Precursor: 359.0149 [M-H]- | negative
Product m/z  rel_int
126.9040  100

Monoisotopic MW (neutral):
360.0222
What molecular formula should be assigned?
C14H17IO3
SMILES:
COC(=O)C(C)C(c1ccc(I)c(O)c1)C1CC1
Compound:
methyl (2S,3R)-3-cyclopropyl-3-(3-hydroxy-4-iodophenyl)-2-methylpropanoate
Which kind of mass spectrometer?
Orbitrap ID-X
Collision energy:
NCE 60%
